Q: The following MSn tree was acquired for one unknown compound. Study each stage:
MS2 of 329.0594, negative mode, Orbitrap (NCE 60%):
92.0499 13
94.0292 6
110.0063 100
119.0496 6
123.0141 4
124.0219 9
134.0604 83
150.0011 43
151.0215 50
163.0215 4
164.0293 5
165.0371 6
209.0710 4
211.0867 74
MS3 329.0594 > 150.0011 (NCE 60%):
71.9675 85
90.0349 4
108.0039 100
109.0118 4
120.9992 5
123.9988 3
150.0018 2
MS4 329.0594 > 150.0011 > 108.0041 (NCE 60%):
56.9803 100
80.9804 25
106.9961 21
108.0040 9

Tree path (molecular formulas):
C16H13N2O4S- -(C9H9NO3)-> C7H4NOS- -(CNO)-> C6H4S-
Which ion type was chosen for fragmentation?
[M-H]-
Suggest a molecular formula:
C16H14N2O4S
2D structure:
CC(=O)c1ccc(NC(=O)CSc2ncccc2C(=O)O)cc1
